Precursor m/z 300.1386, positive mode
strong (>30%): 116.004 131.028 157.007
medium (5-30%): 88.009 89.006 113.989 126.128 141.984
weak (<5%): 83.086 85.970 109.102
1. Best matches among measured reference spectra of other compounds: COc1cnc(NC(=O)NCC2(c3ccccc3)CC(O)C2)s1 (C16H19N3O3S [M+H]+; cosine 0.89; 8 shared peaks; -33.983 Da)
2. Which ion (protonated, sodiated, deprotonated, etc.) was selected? [M+H]+
3. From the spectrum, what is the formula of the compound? C13H21N3O3S
4. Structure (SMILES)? C1CCCCC1C(O)CNC(=O)Nc1ncc(OC)s1
5. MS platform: Bruker timsTOF Pro 2
6. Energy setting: 40 eV
